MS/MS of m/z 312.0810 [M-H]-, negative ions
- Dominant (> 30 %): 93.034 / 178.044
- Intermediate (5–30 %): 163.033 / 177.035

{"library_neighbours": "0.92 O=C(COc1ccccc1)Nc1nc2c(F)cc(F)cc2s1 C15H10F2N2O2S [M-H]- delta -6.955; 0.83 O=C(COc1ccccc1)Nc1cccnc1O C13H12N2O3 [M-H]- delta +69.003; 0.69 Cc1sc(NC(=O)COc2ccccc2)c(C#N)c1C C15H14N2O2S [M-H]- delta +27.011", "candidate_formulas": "C8H16F5N3O2S (-0.2 ppm), C15H17ClFNO3 (+0.6 ppm), C16H15N3O2S (-0.7 ppm), C16H12F5N (-2.3 ppm), C17H16NO3P (+4.8 ppm); 27 CHNOPSFCl formulas within 5 ppm", "formula": "C16H15N3O2S", "fragments": "163.033 C8H7N2S-; 93.034 C6H5O-", "rdbe": "11", "smiles": "Cc1cc(C)c2sc(NC(=O)COc3ccccc3)nc2n1", "instrument": "Orbitrap ID-X", "collision_energy": "45% (normalized)"}
